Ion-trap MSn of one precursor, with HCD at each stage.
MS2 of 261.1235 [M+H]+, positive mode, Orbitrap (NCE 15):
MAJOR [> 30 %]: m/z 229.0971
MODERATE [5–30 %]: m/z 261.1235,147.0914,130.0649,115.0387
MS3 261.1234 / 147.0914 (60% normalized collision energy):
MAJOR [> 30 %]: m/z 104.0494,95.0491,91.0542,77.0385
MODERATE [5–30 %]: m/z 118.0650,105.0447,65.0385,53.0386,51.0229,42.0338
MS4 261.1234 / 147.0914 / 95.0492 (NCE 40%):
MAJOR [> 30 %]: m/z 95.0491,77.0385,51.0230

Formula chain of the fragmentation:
C14H17N2O3+, minus C5H6O3 gives C9H11N2+
{"formula": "C14H16N2O3", "smiles": "COC(=O)CCC(=O)N1CCC(c2ccccc2)=N1"}
